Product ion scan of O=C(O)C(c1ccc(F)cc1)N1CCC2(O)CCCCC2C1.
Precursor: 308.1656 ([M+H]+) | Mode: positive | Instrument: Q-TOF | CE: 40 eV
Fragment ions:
m/z	int	Ion
67.0546	3	C5H7+
77.0387	4	C6H5+
97.0451	47	C6H6F+
108.0808	3	C7H10N+
109.1013	10	C8H13+
125.0401	100	C7H6FO+
136.1124	9	C9H14N+
137.1195	6	C9H15N+
138.1281	51	C9H16N+
153.0350	66	C8H6FO2+
154.1229	5	C9H16NO+
182.0612	2	C9H9FNO2+
262.1610	4	C16H21FNO+
308.1669	3	C17H23FNO3+
CCS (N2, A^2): 169.3
